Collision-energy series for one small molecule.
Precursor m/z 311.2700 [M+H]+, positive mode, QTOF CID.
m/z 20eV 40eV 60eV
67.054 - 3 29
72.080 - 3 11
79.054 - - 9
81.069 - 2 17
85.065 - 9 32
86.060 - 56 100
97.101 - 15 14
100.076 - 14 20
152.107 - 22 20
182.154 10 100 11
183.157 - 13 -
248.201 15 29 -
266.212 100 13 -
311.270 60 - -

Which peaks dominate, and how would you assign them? 266.212 C16H28NO2+; 248.201 C16H26NO+; 182.154 C11H20NO+; 152.107 C9H14NO+; 100.076 C5H10NO+; 97.101 C7H13+; 85.065 C5H9O+; 81.069 C6H9+. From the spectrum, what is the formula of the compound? C18H34N2O2. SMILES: CN(C)CCN(CC1CCCCC1)C(=O)CC1(O)CCCC1.
